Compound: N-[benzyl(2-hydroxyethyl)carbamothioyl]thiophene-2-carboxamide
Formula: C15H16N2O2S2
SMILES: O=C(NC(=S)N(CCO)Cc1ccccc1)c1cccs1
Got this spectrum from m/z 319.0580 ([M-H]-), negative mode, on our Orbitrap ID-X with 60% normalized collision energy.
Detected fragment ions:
abundant [> 30 %]: 57.975 82.995 41.998 190.020
less abundant [5–30 %]: 58.996
low abundance [≤ 5 %]: 150.996 142.962
